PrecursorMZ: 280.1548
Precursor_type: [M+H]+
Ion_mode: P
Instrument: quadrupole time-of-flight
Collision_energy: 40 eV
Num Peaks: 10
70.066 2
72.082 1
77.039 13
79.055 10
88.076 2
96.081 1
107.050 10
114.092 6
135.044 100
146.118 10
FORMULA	C15H21NO4
DIAGNOSTIC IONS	77.039 = phenyl
SMILES	COCC1CN(C(=O)c2cccc(C)c2O)CC(C)O1
